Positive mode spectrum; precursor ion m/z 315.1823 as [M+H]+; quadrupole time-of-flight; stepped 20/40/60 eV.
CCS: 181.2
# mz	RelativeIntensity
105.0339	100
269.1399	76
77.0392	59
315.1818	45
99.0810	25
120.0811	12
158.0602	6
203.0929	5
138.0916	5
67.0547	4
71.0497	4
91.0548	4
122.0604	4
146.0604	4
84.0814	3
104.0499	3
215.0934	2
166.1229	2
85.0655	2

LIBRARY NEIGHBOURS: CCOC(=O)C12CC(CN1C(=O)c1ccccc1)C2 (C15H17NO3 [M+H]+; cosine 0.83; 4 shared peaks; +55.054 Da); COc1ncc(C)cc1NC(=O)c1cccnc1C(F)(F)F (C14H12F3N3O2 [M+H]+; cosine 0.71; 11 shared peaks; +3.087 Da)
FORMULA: C17H22N4O2
DIAGNOSTIC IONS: 105.0339 = benzoyl; 77.0392 = phenyl
SMILES: C1(C(Cn2cc(CNC(=O)c3ccccc3)nn2)OCC)CC1
